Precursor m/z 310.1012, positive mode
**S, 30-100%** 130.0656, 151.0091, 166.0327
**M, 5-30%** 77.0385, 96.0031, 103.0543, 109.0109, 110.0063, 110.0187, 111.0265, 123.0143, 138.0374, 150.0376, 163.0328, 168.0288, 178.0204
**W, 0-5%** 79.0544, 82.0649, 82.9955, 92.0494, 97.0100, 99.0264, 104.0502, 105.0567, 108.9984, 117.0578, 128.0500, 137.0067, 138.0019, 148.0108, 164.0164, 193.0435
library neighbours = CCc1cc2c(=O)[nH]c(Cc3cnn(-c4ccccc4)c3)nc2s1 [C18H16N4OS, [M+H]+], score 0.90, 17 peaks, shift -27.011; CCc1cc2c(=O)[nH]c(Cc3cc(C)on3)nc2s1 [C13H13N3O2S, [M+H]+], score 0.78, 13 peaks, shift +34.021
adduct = [M+H]+
formula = C17H15N3OS
fragments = 178.0204 C8H6N2OS+, 130.0656 C9H8N+, 77.0385 C6H5+
groups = benzene ring; indole; thiophene; pyrimidine
smiles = CCc1cc2c(=O)[nH]c(Cc3c[nH]c4ccccc34)nc2s1
name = 6-ethyl-2-[(1H-indol-3-yl)methyl]-3H,4H-thieno[2,3-d]pyrimidin-4-one
instrument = Bruker timsTOF Pro 2
collision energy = 60 eV
ccs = 172.0
